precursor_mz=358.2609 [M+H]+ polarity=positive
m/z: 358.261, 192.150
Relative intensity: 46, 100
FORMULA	C20H31N5O
FRAGMENTS	192.150 C11H18N3+
SMILES	n1ccc(C2CCN(CC3CCCOC3c3cnn(C)c3)CC2)n1CC
INSTRUMENT	Bruker timsTOF Pro 2
COLLISION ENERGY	20 eV
CCS	188.2
